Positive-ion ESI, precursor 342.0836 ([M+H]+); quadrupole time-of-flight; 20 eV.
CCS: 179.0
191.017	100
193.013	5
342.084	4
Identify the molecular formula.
C15H19NO4S2
Functional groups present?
amide; sulfone; furan; thiophene
Name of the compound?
N-(2-methanesulfonyl-2-methylpropyl)-5-(5-methylfuran-2-yl)thiophene-2-carboxamide
Molecular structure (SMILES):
Cc1ccc(-c2ccc(C(=O)NCC(C)(C)S(C)(=O)=O)s2)o1
